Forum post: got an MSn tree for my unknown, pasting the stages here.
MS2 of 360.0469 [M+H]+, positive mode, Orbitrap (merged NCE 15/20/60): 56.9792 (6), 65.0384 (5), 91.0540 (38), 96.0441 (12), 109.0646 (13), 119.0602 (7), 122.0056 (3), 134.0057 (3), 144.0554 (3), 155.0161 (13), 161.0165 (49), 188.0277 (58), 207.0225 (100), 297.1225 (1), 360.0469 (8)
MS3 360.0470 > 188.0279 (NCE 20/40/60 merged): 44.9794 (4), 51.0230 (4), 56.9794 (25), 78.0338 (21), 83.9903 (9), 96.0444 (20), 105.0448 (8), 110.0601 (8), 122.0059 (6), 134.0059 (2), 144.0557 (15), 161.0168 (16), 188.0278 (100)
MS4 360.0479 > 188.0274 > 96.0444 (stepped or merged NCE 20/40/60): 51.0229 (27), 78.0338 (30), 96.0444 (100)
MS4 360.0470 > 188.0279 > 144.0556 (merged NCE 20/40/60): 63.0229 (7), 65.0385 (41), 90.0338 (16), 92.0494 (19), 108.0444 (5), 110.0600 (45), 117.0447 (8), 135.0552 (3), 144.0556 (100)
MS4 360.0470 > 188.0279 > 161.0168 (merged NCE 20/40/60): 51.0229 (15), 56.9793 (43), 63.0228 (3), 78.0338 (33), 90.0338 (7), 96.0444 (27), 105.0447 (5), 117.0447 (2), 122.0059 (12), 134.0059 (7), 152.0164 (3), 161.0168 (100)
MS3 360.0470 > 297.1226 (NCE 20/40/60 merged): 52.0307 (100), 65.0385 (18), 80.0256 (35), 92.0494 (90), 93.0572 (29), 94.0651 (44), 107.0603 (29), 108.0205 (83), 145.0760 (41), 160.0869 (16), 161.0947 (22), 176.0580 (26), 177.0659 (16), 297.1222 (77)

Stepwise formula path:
C16H14N3O3S2+ -(C7H8O3S)-> C9H6N3S+ -(CS)-> C8H6N3+
C16H14N3O3S2+ -(C7H8O3S)-> C9H6N3S+ -(CHN)-> C8H5N2S+
Formula	C16H13N3O3S2
Smiles	Cc1ccc(S(=O)(=O)NC(=O)c2csc(-c3ccccn3)n2)cc1
